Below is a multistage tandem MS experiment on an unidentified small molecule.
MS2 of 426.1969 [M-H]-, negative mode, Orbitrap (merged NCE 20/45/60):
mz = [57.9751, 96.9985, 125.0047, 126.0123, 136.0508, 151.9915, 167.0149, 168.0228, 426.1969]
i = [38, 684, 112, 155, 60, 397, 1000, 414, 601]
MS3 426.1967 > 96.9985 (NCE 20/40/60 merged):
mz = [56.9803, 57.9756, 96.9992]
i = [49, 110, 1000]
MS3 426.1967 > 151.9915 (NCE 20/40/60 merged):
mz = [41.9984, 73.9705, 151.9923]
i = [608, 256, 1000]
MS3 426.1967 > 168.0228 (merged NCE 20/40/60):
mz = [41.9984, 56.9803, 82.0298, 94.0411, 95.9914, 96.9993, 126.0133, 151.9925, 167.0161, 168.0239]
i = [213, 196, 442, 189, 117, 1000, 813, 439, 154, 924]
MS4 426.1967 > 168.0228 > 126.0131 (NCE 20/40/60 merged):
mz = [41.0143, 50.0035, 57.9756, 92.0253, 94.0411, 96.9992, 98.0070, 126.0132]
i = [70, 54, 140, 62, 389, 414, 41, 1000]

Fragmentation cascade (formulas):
C22H28N5O2S- -(C18H25N4O2)-> C4H3NS-
C22H28N5O2S- -(C17H26N2O)-> C5H2N3OS-
C22H28N5O2S- -(C16H22N2O)-> C6H6N3OS- -(C2H2O)-> C4H4N3S-
Which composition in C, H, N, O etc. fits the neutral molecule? C22H29N5O2S. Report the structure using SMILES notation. CC(=O)Nc1ccc(SCCCC(=O)N2CCN(CCc3ccccc3)CC2)nn1.
